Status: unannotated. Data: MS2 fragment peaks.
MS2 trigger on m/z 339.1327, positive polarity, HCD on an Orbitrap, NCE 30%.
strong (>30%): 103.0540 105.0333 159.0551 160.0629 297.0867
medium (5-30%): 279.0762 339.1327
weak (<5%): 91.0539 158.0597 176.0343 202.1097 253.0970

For [M+H]+ the neutral molecule weighs 339.1327 - 1.0073 = 338.1254.
Q: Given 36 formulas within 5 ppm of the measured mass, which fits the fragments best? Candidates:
C13H19N6O3P -0.6 ppm, 92%
C12H15FN8O3 +0.9 ppm, 92%
C17H20F2N2OS -3.0 ppm, 99%
C19H18N2O4 -3.6 ppm, 100%
Fragment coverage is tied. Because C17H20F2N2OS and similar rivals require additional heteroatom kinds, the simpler C19H18N2O4 is chosen (-3.6 ppm; RDBE 12).
Assigned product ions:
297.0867 C16H13N2O4+, loss of propene (C3H6)
279.0762 C16H11N2O3+, loss of C3H8O
160.0629 C9H8N2O+, loss of C10H11O3
159.0551 C9H7N2O+, loss of C10H12O3
105.0333 C7H5O+, loss of C12H14N2O3; benzoyl
103.0540 C8H7+, loss of C11H12N2O4
Fragment-to-structure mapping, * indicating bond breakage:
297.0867 *OC(=O)c1ccc(OCc2nnc(-c3ccccc3)o2)cc1
279.0762 *C(=O)c1ccc(OCc2nnc(-c3ccccc3)o2)cc1
160.0629 *Cc1nnc(-c2ccccc2)o1
159.0551 *Cc1nnc(-c2ccccc2)o1
The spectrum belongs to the C19H18N2O4 compound CCCOC(=O)c1ccc(OCc2nnc(-c3ccccc3)o2)cc1.
Alternative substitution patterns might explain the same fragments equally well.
